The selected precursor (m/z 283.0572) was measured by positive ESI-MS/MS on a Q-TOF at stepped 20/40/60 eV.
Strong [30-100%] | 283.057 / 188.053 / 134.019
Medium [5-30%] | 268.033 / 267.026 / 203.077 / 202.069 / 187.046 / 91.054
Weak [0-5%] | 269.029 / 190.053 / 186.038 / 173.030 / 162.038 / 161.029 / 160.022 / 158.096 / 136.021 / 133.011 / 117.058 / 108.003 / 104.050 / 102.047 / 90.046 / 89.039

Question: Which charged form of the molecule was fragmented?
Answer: [M+H]+
Question: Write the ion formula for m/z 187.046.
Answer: C11H9NS+
Question: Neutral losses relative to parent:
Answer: CH3 (a methyl radical) to 268.033
Question: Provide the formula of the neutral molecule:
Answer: C12H14N2O2S2
Question: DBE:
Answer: 7
Question: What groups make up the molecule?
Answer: sulfonamide; benzene ring; thiazole
Question: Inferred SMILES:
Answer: CC(C)c1nc(-c2ccc(S(N)(=O)=O)cc2)cs1
